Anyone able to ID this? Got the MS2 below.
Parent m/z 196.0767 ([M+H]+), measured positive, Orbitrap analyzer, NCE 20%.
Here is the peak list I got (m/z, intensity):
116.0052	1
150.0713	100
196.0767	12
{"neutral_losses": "CH2O2 (formic acid (or H2O + CO)) to 150.0713", "formula": "C10H10FNO2", "smiles": "O=C(O)C1CCNc2cc(F)ccc21"}
